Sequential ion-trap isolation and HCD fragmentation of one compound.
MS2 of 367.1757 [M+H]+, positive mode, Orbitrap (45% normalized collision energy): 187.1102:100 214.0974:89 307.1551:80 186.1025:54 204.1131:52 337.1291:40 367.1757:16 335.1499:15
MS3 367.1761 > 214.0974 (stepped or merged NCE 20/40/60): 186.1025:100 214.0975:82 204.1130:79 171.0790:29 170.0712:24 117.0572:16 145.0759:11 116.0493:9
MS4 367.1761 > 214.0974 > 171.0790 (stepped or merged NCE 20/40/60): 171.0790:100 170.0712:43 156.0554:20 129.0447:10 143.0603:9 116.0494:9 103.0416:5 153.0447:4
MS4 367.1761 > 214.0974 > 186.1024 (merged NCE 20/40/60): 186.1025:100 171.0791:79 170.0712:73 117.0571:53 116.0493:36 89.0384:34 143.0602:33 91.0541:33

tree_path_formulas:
C20H23N4O3+ -(C8H11NO2)-> C12H12N3O+ -(C2H3O)-> C10H9N3+
C20H23N4O3+ -(C8H11NO2)-> C12H12N3O+ -(CO)-> C11H12N3+
Empirical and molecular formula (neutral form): C20H22N4O3. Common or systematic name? N-(2,5-dimethoxyphenyl)-1,3-dimethyl-1,5,6,7-tetrahydrocyclopenta[b]pyrazolo[4,3-e]pyridine-4-carboxamide. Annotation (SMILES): COc1ccc(OC)c(NC(=O)c2c3c(nc4c2c(C)nn4C)CCC3)c1.
